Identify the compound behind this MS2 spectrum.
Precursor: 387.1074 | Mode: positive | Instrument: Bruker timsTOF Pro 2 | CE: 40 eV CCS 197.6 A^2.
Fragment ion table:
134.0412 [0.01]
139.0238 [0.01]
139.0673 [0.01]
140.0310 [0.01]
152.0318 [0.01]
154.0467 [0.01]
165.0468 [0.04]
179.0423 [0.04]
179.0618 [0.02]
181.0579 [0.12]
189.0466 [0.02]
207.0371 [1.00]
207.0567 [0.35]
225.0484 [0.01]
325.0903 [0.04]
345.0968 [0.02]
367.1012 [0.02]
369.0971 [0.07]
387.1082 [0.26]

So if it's [M+H]+, the molecule itself is 387.1074 - 1.0073 = 386.1001 Da.
Considering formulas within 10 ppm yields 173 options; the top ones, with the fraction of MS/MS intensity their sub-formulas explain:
C16H14F4N4O3 -0.2 ppm, 100%
C14H11FN10O3 +0.4 ppm, 100%
C19H13F3N4O2 +2.8 ppm, 100%
Candidates C19H13F3N4O2 and C16H14F4N4O3 share identical fragment coverage; final call C19H13F3N4O2 (+2.8 ppm, RDBE 14).
Which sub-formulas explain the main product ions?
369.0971 C19H12F3N4O+, loss of water (H2O)
207.0567 C10H8FN2O2+, loss of C9H6F2N2
Substructures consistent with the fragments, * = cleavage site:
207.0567 *C(=O)Nc1cc2c(cc1F)NC(=O)CC2
Output: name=1-(2,6-difluorophenyl)-N-(7-fluoro-2-oxo-1,2,3,4-tetrahydroquinolin-6-yl)-1H-pyrazole-3-carboxamide; formula=C19H13F3N4O2; smiles=O=C1CCc2cc(NC(=O)c3ccn(-c4c(F)cccc4F)n3)c(F)cc2N1
Closely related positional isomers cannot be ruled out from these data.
